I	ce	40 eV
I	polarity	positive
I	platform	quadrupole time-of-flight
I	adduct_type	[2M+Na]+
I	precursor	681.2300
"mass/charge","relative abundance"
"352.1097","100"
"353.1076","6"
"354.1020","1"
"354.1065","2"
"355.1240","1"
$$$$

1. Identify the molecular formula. C17H19N3O2S
